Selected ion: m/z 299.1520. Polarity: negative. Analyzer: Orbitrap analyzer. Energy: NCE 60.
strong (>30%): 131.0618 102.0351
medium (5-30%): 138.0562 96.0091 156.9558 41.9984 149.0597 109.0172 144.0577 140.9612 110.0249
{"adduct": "[M-H]-", "formula": "C16H20N4O2", "smiles": "CCN1CC(C(=O)NCc2nc3ccccc3n2C)CC1=O", "name": "1-ethyl-N-[(1-methyl-1H-1,3-benzodiazol-2-yl)methyl]-5-oxopyrrolidine-3-carboxamide"}
